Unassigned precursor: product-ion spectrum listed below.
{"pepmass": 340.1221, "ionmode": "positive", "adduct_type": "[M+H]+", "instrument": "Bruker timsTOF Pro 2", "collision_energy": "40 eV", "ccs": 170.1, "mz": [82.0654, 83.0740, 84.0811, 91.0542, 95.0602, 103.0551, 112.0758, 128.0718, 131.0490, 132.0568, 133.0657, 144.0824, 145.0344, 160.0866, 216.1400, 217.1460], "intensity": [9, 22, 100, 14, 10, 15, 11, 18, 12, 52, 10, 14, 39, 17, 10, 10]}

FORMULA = C16H21NO5S
SMILES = CC1(C(=O)O)CCN(C(=O)C(Cc2ccccc2)S(C)(=O)=O)C1
NAME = 1-(2-methanesulfonyl-3-phenylpropanoyl)-3-methylpyrrolidine-3-carboxylic acid
